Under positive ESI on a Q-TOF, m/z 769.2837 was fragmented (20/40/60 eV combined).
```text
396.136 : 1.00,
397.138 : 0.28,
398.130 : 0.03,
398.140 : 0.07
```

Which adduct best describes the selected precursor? [2M+Na]+. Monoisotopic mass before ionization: 373.1460. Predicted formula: C19H23N3O3S.
